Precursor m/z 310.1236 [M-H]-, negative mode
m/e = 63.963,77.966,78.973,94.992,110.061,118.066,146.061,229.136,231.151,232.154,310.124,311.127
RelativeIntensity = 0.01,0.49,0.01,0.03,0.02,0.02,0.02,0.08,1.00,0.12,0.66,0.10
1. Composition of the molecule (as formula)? C14H21N3O3S
2. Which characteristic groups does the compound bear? amide; sulfonamide; benzene ring; piperidine
3. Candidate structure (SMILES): Cc1ccc(CNC(=O)C2CCN(S(N)(=O)=O)CC2)cc1
4. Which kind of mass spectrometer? Bruker timsTOF Pro 2
5. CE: 20/40/60 eV combined
6. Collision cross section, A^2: 175.4
